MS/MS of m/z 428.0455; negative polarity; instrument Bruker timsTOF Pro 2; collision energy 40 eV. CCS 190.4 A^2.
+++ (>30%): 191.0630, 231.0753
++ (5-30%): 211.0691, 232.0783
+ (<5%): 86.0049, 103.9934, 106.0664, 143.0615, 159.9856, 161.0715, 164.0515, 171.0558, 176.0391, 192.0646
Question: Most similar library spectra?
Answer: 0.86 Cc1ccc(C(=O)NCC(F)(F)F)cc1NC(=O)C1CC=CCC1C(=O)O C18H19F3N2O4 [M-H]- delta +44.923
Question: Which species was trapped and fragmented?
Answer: [M-H]-
Question: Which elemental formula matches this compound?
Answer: C18H15ClF3N3O2S
Question: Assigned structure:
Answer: Cc1ccc(C(=O)NCC(F)(F)F)cc1NCc1cnoc1-c1ccc(Cl)s1
